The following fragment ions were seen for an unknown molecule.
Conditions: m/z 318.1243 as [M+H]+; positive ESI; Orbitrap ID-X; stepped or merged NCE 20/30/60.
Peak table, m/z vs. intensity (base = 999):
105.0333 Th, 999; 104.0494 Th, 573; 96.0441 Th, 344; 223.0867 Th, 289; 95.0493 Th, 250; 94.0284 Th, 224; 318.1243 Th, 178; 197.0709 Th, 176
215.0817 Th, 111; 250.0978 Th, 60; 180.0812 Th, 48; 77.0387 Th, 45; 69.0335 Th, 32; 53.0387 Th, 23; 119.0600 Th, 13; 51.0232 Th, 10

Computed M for [M+H]+: 318.1243 - 1.0073 = 317.1170
Considering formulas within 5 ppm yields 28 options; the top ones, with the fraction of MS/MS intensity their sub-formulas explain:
C19H15N3O2 +1.9 ppm, 100%
C9H13F2N9O2 +3.1 ppm, 100%
C11H19N5O4S +3.9 ppm, 100%
Parsimony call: C19H15N3O2 (+1.9 ppm, RDBE 14) beats C9H13F2N9O2, which covers the fragments equally but needs more heteroatom kinds.
Diagnostic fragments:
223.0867 C14H11N2O+, loss of C5H5NO
105.0333 C7H5O+, loss of C12H11N3O; benzoyl
104.0494 C7H6N+, loss of C12H10N2O2
96.0441 C5H6NO+, loss of C14H10N2O
94.0284 C5H4NO+, loss of C14H12N2O
Substructures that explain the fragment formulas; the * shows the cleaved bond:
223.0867 *C(=NNC(=O)c1ccccc1)c1ccccc1
105.0333 *C(=O)c1ccccc1
104.0494 *N=C(*)c1ccccc1
96.0441 *N=Cc1ccco1
Compound: O=C(NN=C(N=Cc1ccco1)c1ccccc1)c1ccccc1; Formula: C19H15N3O2
